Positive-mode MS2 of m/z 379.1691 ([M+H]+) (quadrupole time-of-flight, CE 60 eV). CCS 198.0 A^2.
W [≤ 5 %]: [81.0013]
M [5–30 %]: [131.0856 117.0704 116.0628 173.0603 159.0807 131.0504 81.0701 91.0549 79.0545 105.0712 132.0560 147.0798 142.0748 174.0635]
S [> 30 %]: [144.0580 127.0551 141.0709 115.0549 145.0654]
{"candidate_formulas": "C15H29ClF2O6 (-0.7 ppm), C19H26N2O4S (+1.3 ppm), C20H22N6S (-2.2 ppm), C12H20F6N6O (+4.1 ppm), C15H22N8O2S (+8.4 ppm); 96 CHNOPSFCl formulas within 10 ppm", "formula": "C19H26N2O4S", "fragments": "145.0654 C10H9O+, 144.0580 C10H8O+, 141.0709 C11H9+, 127.0551 C10H7+, 115.0549 C9H7+", "smiles": "CS(=O)(=O)C1CCC(NC(=O)N2CC=C(c3ccc(O)cc3)CC2)CC1"}
